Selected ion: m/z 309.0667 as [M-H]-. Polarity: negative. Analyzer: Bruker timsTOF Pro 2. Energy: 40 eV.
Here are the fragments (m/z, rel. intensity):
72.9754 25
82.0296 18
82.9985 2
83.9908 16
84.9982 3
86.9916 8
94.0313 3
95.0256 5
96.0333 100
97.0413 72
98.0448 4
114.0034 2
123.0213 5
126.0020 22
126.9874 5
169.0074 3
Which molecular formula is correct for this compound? C12H14N4O4S
Enter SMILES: Cc1cc(NC(=O)CSCC(=O)Nc2cc(C)on2)no1
Give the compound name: N-(5-methyl-1,2-oxazol-3-yl)-2-({[(5-methyl-1,2-oxazol-3-yl)carbamoyl]methyl}sulfanyl)acetamide
